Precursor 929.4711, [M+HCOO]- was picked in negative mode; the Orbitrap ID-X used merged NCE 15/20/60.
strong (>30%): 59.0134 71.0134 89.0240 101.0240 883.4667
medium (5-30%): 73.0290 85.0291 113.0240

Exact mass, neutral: 884.4770. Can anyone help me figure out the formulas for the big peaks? 883.4667 C45H71O17-, 113.0240 C5H5O3-, 101.0240 C4H5O3-, 89.0240 C3H5O3-, 85.0291 C4H5O2-, 73.0290 C3H5O2-, 71.0134 C3H3O2-, 59.0134 C2H3O2-. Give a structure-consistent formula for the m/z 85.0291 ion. C4H5O2-. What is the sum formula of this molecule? C45H72O17. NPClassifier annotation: Terpenoids / Steroids / Spirostane steroids. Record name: Pennogenin 3-O-beta-chacotrioside. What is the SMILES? CC1CCC2(OC1)OC1CC3C4CC=C5CC(OC6OC(CO)C(OC7OC(C)C(O)C(O)C7O)C(O)C6OC6OC(C)C(O)C(O)C6O)CCC5(C)C4CCC3(C)C1(O)C2C.
